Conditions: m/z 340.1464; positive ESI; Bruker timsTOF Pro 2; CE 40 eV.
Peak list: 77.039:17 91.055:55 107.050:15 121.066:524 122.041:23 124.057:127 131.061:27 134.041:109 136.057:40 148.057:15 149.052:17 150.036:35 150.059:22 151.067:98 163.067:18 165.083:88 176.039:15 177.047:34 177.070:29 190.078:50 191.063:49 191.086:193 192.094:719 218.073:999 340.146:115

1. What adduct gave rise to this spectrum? [M+H]+
2. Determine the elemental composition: C19H18FN3O2
3. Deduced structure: COc1cccc(CC(=O)Nc2c(-c3ccc(F)cc3)ncn2C)c1
